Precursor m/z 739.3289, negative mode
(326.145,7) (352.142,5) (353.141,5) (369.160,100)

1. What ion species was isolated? [2M-H]-
2. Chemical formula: C16H26N4O4S
3. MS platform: Bruker timsTOF Pro 2
4. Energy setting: 20 eV
5. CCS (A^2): 257.1
